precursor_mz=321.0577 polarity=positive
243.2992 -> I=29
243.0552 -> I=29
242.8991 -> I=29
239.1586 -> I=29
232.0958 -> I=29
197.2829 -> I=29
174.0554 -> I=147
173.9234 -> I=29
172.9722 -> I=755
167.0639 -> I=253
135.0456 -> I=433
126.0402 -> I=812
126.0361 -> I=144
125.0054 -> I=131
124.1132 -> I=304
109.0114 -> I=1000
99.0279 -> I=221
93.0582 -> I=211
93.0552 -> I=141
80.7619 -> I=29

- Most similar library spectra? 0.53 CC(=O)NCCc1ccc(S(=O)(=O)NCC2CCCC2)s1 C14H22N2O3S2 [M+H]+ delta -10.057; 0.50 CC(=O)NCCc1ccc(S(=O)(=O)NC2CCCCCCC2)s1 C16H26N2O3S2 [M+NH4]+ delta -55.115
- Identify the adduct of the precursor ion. [M+H]+
- What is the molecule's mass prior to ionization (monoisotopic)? 320.0501
- Molecular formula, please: C11H16N2O5S2
- Report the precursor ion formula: C11H17N2O5S2+
- Can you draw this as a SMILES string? CC(=O)NCCc1ccc(S(=O)(=O)NC(C)C(=O)O)s1
- Instrument: Bruker timsTOF Pro 2
- Energy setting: 40 eV
- Collision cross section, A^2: 174.1
